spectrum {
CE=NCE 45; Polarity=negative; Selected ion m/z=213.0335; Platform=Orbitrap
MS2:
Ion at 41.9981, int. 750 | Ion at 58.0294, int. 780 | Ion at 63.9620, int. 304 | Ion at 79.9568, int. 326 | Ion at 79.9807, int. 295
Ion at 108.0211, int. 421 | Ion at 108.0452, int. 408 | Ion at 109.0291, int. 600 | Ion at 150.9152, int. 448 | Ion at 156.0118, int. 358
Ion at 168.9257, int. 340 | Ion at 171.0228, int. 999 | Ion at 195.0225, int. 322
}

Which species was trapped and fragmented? [M-H]-
Neutral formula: C8H10N2O3S
For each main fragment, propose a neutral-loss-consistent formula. 171.0228 C6H7N2O2S-, 58.0294 C2H4NO-, 41.9981 CNO-
Parent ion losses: C2H2O (ketene) to 171.0228
Which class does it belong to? Benzenoids > Benzene and substituted derivatives > Benzenesulfonamides
Suggested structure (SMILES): CC(=O)NS(=O)(=O)c1ccc(N)cc1
Known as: sulfacetamide
